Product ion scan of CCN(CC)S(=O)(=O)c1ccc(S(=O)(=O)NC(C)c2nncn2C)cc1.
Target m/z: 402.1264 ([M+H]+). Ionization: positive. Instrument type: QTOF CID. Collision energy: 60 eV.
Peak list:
197.051 (64), 139.994 (39), 133.090 (17), 111.068 (4, C4H7N4+), 110.072 (47, C5H8N3+), 84.056 (100, C3H6N3+), 76.031 (12, C6H4+), 69.045 (6)
Collision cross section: 185.1
